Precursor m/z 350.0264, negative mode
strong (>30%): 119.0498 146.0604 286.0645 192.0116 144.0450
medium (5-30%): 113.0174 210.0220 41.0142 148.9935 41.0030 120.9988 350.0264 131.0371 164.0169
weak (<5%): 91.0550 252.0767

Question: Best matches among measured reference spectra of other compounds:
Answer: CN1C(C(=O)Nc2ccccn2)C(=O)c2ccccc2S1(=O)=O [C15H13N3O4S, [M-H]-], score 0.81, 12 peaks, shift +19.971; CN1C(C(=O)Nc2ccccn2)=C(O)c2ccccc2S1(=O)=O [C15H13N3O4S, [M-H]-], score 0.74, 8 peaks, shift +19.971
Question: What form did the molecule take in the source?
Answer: [M-H]-
Question: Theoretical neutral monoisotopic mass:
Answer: 351.0347
Question: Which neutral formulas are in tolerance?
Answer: C14H8ClF2N5O2 (+0.6 ppm), C17H9F4NOS (-1.2 ppm), C14H13N3O4S2 (-3.1 ppm); 57 CHNOPSFCl formulas within 5 ppm
Question: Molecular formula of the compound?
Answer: C14H13N3O4S2
Question: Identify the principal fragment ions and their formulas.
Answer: 286.0645 C14H12N3O2S-; 210.0220 C9H8NO3S-; 146.0604 C9H8NO-; 119.0498 C8H7O-; 113.0174 C4H5N2S-
Question: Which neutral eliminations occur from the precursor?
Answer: O2S (sulfur dioxide) to 286.0645
Question: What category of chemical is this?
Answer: Organoheterocyclic compounds > Benzothiazines
Question: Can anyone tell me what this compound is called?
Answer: meloxicam
Question: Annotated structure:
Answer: Cc1cnc(NC(=O)C2=C(O)c3ccccc3S(=O)(=O)N2C)s1
Question: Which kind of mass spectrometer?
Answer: Orbitrap ID-X, MSn scans merged into one pseudo-MS2
Question: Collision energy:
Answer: merged NCE 20/30/40/60
